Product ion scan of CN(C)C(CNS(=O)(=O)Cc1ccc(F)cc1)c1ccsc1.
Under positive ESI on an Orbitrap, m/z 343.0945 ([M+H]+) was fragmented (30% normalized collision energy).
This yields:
mz = { 46.0649,97.0102,109.0444,125.0290,171.9882,205.0480,233.0673,234.0748 };
I = { 183,20,1000,28,27,52,20,270 };
ann = ["C2H8N+","C5H5S+","C7H6F+","C6H7NS+","C6H6NOS2+","","",""]
